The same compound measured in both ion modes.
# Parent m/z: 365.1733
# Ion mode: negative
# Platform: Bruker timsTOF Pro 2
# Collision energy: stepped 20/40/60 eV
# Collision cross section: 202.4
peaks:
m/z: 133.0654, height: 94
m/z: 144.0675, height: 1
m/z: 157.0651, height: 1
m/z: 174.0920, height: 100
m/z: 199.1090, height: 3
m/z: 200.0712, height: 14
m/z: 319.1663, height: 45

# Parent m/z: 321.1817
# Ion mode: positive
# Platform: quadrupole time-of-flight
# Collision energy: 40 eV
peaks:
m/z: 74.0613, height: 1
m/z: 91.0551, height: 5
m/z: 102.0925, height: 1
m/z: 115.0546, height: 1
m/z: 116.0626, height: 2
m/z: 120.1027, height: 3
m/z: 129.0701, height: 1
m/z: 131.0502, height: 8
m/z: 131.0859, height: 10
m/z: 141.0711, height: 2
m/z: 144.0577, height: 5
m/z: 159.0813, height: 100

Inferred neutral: 320.1751 from 365.1733 as [M+HCOO]-, 320.1744 from 321.1817 as [M+H]+
formula	C17H24N2O4
fragments	from the [M+H]+ precursor, 159.0813 C11H11O+, 144.0577 C10H8O+, 131.0859 C10H11+, 131.0502 C9H7O+, 91.0551 C7H7+
smiles	COCCC(CO)NC(=O)NC(C)c1oc2ccccc2c1C
